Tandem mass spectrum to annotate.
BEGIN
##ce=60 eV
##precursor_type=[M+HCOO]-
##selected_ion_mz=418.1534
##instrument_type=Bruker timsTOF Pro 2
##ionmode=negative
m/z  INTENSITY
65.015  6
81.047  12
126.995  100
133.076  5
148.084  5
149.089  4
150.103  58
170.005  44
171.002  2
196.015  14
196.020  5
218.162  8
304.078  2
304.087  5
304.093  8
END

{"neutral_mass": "373.1557", "precursor_ion": "C21H25ClN3O4-", "fragments": "304.087 C15H15ClN3O2-; 150.103 C8H12N3-; 126.995 C6H4ClO-; 81.047 C4H5N2-; 65.015 C3HN2-", "formula": "C20H24ClN3O2", "rdbe": "10", "groups": "amide; benzene ring; piperidine; pyrazole; aryl chloride", "smiles": "O=C(c1cc(Cl)ccc1OC1CCCC1)N1CCCC(c2ccn[nH]2)C1"}
